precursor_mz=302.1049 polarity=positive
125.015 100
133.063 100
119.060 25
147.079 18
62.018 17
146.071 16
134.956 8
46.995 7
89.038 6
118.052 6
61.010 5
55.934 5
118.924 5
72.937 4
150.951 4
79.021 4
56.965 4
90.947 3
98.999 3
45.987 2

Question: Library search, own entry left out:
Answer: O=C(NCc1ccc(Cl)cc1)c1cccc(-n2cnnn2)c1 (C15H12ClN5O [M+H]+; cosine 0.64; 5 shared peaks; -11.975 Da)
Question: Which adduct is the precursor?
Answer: [M+H]+
Question: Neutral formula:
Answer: C16H16ClN3O
Question: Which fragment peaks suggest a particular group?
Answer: 125.015 = chlorobenzyl
Question: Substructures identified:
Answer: alcohol, benzene ring, imidazole, aryl chloride
Question: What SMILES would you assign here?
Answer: c1(NCCO)nc2ccccc2n1Cc1cccc(Cl)c1
Question: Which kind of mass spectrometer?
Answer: Orbitrap ID-X
Question: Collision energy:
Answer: NCE 60
